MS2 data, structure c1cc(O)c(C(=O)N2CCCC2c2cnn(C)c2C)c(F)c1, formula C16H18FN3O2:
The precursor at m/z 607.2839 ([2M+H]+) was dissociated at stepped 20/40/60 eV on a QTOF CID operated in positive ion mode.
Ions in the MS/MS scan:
(70.066,27)[C4H8N+]  (149.108,11)  (166.134,31)[C9H16N3+]  (304.146,100)[C16H19FN3O2+]
